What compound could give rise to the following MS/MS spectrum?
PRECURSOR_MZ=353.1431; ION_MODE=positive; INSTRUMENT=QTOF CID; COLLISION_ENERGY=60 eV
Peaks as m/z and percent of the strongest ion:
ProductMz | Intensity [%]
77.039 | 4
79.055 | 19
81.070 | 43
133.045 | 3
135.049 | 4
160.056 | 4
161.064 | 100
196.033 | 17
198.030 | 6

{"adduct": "[M+H]+", "diagnostic_ions": "77.039 = phenyl", "formula": "C18H22ClFN2O2", "smiles": "COC1CCCC(C(=O)NCCc2c[nH]c3cc(F)c(Cl)cc23)C1"}
